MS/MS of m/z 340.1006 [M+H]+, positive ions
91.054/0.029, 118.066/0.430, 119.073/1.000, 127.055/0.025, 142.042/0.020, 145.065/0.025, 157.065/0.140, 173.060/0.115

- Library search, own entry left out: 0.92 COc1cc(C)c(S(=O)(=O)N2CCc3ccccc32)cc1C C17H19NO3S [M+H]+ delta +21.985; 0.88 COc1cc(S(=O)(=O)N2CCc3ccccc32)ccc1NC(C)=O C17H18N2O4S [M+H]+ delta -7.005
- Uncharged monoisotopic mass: 339.0929
- Which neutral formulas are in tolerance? C19H17NO3S (+1.2 ppm), C12H11F6N5 (+4.3 ppm), C13H17ClF3N3O2 (-8.3 ppm); 75 CHNOPSFCl formulas within 10 ppm
- Neutral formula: C19H17NO3S
- Calculate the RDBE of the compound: 12
- Any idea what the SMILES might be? COc1ccc(S(=O)(=O)N2CCc3ccccc32)c2ccccc12
- Annotated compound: 1-[(4-methoxynaphthalen-1-yl)sulfonyl]-2,3-dihydro-1H-indole
- Instrument: Bruker timsTOF Pro 2
- Which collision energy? 40 eV
- Collision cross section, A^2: 169.8
